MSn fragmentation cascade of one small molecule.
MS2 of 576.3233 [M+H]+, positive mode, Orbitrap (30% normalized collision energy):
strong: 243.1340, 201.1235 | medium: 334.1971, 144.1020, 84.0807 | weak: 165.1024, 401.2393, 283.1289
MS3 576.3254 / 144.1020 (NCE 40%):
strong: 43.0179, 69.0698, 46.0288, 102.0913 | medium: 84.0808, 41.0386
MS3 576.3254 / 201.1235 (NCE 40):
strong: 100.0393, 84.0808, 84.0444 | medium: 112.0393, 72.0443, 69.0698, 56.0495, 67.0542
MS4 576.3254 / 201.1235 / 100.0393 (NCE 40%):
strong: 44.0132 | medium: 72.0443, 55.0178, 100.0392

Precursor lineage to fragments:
C25H46N5O10+, minus C18H32N4O8 gives C7H14NO2+
C25H46N5O10+, minus C16H29N3O7 gives C9H17N2O3+, minus C5H11NO gives C4H6NO2+
Question: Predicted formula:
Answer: C25H45N5O10
Question: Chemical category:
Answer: Lipids and lipid-like molecules > Fatty Acyls > Fatty amides
Question: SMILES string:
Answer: CC(=O)N(O)CCCCCNC(=O)CCC(=O)N(O)CCCCCNC(=O)CCC(=O)N(O)CCCCC(=O)O
Question: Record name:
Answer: MFO-1
